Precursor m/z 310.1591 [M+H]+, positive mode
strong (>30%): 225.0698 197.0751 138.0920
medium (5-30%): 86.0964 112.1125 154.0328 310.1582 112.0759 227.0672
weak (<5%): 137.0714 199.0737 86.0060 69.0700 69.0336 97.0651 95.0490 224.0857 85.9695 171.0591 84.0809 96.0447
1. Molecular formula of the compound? C15H23N3O2S
2. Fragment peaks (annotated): 225.0698 C10H13N2O2S+; 197.0751 C9H13N2OS+; 138.0920 C8H12NO+
3. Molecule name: N-cyclopentyl-2-[(4-hydroxy-6-propylpyrimidin-2-yl)sulfanyl]propanamide
4. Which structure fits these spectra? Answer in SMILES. CCCc1cc(O)nc(SC(C)C(=O)NC2CCCC2)n1
5. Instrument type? Bruker timsTOF Pro 2
6. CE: stepped 20/40/60 eV
7. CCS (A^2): 176.6
